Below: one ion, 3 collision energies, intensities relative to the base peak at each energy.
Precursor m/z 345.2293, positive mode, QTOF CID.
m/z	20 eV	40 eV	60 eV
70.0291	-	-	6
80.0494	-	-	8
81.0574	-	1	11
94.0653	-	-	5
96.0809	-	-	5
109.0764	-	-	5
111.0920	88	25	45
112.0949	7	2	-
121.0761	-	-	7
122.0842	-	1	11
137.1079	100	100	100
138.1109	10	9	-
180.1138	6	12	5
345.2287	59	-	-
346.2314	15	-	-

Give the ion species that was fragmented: [M+H]+
Which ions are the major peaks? 180.1138 C9H14N3O+, 137.1079 C8H13N2+, 122.0842 C7H10N2+, 111.0920 C6H11N2+
State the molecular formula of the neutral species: C19H28N4O2
SMILES: Cc1cccc(OCC(C)NC(=O)NC(C)c2c(C)nn(C)c2C)c1
